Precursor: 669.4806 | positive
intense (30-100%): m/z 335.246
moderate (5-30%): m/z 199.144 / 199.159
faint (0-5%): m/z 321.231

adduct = [2M+H]+
formula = C18H30N4O2
fragments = 335.246 C18H31N4O2+, 199.144 C10H19N2O2+
groups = lactam, tertiary amine, pyrazole
smiles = CN(Cc1cc(C(C)(C)C)[nH]n1)C1CCN(C2CCOCC2)C1=O
instrument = Bruker timsTOF Pro 2
collision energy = 40 eV
ccs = 253.7
